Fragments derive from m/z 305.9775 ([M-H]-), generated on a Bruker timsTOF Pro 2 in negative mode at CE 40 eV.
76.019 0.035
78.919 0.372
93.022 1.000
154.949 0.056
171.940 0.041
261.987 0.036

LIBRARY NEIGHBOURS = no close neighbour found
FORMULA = C13H10BrNO3
FRAGMENTS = 261.987 C12H9BrNO-; 154.949 C6H4Br-; 93.022 C5H3NO-; 78.919 Br-; 76.019 C5H2N-
NEUTRAL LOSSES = CO2 (carbon dioxide) to 261.987
SMILES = O=C(O)c1ccc(OCc2ccc(Br)cc2)nc1
